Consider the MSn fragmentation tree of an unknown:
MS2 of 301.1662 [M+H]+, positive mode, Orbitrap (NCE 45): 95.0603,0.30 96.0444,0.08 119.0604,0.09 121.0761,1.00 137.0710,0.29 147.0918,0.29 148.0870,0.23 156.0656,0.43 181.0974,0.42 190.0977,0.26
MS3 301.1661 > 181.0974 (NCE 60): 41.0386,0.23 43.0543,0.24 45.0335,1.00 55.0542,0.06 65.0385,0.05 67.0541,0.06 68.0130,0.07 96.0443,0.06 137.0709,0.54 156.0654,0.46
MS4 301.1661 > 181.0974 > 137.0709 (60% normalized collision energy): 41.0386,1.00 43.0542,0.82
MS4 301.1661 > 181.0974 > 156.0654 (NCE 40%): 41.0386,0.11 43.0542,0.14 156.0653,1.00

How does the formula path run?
C16H21N4O2+ -(C7H8N2)-> C9H13N2O2+ -(C2H4O)-> C7H9N2O+
Formula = C16H20N4O2
Smiles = C(C)(C)c1cc(C(=O)N2CCN(c3ccccn3)CC2)no1
